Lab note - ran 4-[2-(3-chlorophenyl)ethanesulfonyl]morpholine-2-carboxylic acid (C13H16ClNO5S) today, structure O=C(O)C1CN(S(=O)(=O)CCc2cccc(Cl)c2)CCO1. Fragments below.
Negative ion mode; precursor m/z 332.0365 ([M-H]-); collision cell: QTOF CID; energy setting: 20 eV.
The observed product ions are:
strong, >30%:
332.0356 [C13H15ClNO5S-]; 130.0507 [C5H8NO3-]; 150.0230 [C4H8NO3S-]
medium, 5-30%:
200.9778 [C8H6ClO2S-]; 158.0823; 105.9959 [C2H4NO2S-]
weak, <5%:
75.9855 [CH2NOS-]; 153.0110
